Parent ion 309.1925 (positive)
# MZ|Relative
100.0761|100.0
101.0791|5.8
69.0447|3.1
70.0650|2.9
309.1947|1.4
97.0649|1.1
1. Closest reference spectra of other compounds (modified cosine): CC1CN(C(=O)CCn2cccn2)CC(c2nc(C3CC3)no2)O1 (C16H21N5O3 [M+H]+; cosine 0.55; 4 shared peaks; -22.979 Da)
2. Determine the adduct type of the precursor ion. [M+H]+
3. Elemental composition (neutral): C15H24N4O3
4. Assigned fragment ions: 100.0761 C5H10NO+; 69.0447 C3H5N2+
5. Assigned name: rac-N-[(1R,2R)-2-hydroxy-4-[(1H-imidazol-1-yl)methyl]cyclopentyl]-2-(morpholin-4-yl)acetamide
6. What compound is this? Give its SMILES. O=C(CN1CCOCC1)NC1CC(Cn2ccnc2)CC1O
7. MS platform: Bruker timsTOF Pro 2
8. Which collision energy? 40 eV
9. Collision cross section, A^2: 179.6
